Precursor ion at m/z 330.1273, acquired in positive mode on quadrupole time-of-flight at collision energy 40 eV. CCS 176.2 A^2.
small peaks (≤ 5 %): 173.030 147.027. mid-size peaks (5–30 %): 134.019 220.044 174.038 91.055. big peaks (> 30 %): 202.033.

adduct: [M+H]+
neutral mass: 329.1198
formula: C17H19N3O2S
rdbe: 10
groups: amide; benzene ring; pyrrolidine; thiazole
smiles: CC1CN(C(=O)c2csc(Cc3ccccc3)n2)CC1C(N)=O
name: (3S,4S)-1-(2-benzyl-1,3-thiazole-4-carbonyl)-4-methylpyrrolidine-3-carboxamide
